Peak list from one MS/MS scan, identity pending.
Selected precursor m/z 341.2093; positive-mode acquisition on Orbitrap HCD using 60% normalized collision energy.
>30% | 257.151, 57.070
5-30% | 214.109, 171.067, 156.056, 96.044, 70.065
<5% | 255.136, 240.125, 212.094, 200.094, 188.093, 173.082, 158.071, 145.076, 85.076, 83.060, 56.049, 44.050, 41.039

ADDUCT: [M+H]+
FORMULA: C18H24N6O
SMILES: CC(C)(C)C(=O)N1CCN(c2ccc(Nc3ccccn3)nn2)CC1
